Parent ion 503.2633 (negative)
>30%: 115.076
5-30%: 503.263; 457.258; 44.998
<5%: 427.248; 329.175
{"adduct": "[M+HCOO]-", "neutral_mass": "458.2668", "formula": "C27H38O6", "precursor_ion": "C28H39O8-", "fragments": "457.258 C27H37O6-, 427.248 C26H35O5-, 329.175 C20H25O4-, 115.076 C6H11O2-, 44.998 CHO2-", "class": "Pregnane steroids", "smiles": "CC(C)(C)CC(=O)OCC(=O)C1(O)CCC2C3CCC4=CC(=O)C=CC4(C)C3C(O)CC21C", "name": "prednisolone tebutate", "instrument": "Orbitrap ID-X", "collision_energy": "NCE 15"}
